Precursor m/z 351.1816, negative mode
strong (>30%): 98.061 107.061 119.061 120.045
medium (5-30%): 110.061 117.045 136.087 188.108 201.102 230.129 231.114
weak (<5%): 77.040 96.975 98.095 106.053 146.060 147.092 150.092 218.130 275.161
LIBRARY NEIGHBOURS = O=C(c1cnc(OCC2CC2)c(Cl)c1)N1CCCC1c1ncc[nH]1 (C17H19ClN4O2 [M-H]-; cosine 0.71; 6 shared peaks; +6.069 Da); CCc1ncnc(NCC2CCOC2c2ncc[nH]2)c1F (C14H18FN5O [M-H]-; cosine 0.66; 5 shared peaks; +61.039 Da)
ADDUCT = [M-H]-
CANDIDATE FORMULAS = C10H22F2N10O2 (-1.8 ppm), C20H24N4O2 (-3.0 ppm), C19H29ClN2O2 (-8.2 ppm); 38 CHNOPSFCl formulas within 10 ppm
FORMULA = C20H24N4O2
PRECURSOR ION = C20H23N4O2-
FRAGMENTS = 231.114 C13H15N2O2-; 188.108 C12H14NO-; 136.087 C7H10N3-; 120.045 C7H6NO-; 119.061 C7H7N2-; 117.045 C7H5N2-; 107.061 C6H7N2-; 98.061 C5H8NO-
GROUPS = amide, benzene ring, piperidine, pyrrolidine, imidazole
SMILES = C(=O)(c1ccccc1)N1CCCC(C(=O)N2CCCC2c2ncc[nH]2)C1
INSTRUMENT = Bruker timsTOF Pro 2
COLLISION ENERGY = 40 eV
CCS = 183.7
